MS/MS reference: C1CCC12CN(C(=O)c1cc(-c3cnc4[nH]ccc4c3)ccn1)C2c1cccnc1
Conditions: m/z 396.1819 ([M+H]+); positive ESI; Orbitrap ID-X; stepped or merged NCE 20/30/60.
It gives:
s, above 30% of base peak | 130.0651, 158.0964, 194.0712, 212.0819, 251.0927
m, 5-30% | 118.0651, 143.0729, 146.0964, 239.0929, 396.1817
w, below 5% | 117.0573, 167.0603, 185.0711
